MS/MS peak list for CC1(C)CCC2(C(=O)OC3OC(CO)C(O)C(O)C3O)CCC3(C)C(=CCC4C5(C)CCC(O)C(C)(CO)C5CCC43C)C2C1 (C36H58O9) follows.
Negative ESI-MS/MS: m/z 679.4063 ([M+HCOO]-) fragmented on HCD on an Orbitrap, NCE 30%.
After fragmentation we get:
471.3478 (100, C30H47O4-), 207.0500 (11, C7H11O7-), 101.0238 (3, C4H5O3-), 59.0131 (2, C2H3O2-), 44.9976 (6, CHO2-)
